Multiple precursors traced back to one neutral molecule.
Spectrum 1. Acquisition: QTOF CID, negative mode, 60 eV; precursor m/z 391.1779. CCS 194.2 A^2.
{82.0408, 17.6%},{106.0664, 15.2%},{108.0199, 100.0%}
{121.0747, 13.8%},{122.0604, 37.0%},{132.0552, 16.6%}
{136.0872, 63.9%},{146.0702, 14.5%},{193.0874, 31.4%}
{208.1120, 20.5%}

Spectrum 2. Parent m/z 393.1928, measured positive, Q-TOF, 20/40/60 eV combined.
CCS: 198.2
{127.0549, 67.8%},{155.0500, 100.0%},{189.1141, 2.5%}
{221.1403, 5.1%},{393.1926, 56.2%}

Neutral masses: 392.1852 from 391.1779 as [M-H]-; 392.1855 from 393.1928 as [M+H]+.
Question: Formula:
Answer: C22H24N4O3
Question: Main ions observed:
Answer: from the [M-H]- precursor, 208.1120 C15H14N-; 136.0872 C7H10N3-; 132.0552 C7H6N3-; 108.0199 C4H2N3O-; 82.0408 C3H4N3-
Question: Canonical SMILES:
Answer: COCC(=O)Nc1c[nH]nc1C1CCCN(C(=O)c2ccc3ccccc3c2)C1
Question: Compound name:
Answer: 2-methoxy-N-{3-[1-(naphthalene-2-carbonyl)piperidin-3-yl]-1H-pyrazol-4-yl}acetamide
